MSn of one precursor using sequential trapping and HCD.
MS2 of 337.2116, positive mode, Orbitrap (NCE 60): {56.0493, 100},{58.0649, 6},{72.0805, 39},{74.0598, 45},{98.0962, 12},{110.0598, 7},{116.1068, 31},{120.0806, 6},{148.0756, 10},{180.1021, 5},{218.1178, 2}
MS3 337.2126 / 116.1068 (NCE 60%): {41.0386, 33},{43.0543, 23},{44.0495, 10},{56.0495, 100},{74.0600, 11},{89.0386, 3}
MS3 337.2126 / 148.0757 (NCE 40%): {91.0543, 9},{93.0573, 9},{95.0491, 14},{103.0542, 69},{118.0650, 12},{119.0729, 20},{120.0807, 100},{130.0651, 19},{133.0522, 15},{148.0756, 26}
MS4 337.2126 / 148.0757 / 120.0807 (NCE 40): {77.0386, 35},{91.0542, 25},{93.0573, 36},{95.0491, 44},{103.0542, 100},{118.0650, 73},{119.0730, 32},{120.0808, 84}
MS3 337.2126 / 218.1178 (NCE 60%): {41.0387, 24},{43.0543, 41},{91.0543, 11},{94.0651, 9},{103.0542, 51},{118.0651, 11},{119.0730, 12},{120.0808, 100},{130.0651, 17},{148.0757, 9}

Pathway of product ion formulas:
C18H29N2O4+, minus C12H15NO3 gives C6H14NO+
C18H29N2O4+, minus C9H19NO3 gives C9H10NO+, minus CO gives C8H10N+
C18H29N2O4+, minus C5H13NO2 gives C13H16NO2+
{"adduct": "[M+H]+", "formula": "C18H28N2O4", "class": "Organooxygen compounds / Carbonyl compounds", "smiles": "CCCC(=O)Nc1ccc(OCC(O)CNC(C)C)c(C(C)=O)c1", "name": "acebutolol"}
